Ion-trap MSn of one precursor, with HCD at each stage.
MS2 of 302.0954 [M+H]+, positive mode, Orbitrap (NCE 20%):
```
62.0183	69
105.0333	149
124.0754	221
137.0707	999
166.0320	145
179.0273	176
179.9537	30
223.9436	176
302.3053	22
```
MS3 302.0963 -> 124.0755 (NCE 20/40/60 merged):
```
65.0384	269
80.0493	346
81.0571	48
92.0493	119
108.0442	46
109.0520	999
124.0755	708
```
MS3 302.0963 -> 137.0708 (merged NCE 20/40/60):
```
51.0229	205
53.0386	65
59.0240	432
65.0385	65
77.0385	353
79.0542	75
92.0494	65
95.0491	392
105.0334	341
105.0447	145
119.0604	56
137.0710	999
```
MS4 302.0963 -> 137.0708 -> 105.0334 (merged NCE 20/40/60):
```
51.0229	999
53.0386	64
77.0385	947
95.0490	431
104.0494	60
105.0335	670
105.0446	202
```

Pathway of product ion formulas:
C15H16N3O2S+ -(C8H6N2OS)-> C7H10NO+
C15H16N3O2S+ -(C8H7NOS)-> C7H9N2O+ -(H4N2)-> C7H5O+
{"formula": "C15H15N3O2S", "smiles": "COc1ccccc1NC(=S)NNC(=O)c1ccccc1"}
